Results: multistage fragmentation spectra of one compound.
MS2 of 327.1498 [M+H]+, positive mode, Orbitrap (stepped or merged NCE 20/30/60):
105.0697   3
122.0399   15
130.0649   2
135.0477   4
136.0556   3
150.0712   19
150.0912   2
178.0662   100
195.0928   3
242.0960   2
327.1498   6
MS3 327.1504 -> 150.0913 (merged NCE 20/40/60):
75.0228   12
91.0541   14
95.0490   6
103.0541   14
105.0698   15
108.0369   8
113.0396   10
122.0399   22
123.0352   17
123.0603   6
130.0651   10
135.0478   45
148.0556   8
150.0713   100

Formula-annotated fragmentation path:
C19H20FN2O2+ -(C10H8FNO)-> C9H12NO+
Elemental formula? C19H19FN2O2
What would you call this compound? N-[1-(4-fluorophenyl)-5-oxopyrrolidin-3-yl]-3-phenylpropanamide
Report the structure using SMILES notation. C1C(=O)N(c2ccc(F)cc2)CC1NC(=O)CCc1ccccc1
